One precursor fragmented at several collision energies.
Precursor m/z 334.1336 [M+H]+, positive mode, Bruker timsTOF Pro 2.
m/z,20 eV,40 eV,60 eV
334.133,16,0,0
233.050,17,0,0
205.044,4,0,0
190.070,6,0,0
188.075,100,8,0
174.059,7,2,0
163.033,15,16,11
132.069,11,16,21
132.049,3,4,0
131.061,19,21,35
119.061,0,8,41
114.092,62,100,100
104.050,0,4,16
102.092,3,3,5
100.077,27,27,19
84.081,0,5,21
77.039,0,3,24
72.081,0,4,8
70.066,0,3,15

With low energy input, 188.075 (C8H14NO2S+) is the prominent product ion; with high energy input, 114.092 (C6H12NO+) is.
For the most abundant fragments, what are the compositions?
233.050 C10H9N4OS+, 188.075 C8H14NO2S+, 114.092 C6H12NO+, 104.050 C7H6N+, 100.077 C5H10NO+, 84.081 C5H10N+, 77.039 C6H5+, 70.066 C4H8N+
Formula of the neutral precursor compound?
C15H19N5O2S
Compound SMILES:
CC1CN(C(=O)CSCc2nnnn2-c2ccccc2)CCO1
